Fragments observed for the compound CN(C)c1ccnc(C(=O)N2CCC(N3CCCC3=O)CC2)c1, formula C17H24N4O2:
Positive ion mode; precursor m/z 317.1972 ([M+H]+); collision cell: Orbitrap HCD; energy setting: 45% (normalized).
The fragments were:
#peak_mz	Rel. Int.
124.076	4
139.087	100
152.107	4
167.082	9
178.098	9
232.145	11
317.197	14
